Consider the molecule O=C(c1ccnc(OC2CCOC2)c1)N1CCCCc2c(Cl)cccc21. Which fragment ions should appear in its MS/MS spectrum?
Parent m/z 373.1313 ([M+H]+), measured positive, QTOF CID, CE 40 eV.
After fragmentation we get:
over 30% | 303.0901
5 to 30% | 122.0239	275.0948	260.0477	180.0576	261.0792
up to 5% | 285.0792	71.0491	261.0452	96.0446	343.1209	233.0478	373.1310	240.1251	94.0290
Ion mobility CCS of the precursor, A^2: 187.3
